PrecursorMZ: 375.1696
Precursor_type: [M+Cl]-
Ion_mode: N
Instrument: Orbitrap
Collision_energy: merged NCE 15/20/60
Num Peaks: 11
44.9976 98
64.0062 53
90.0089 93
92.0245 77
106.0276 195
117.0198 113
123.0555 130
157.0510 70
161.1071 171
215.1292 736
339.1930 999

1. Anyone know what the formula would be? C18H24N6O
2. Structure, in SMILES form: CCCC(CCC)C(=O)Nc1c(C#N)cnn1-c1nc(C)cc(C)n1
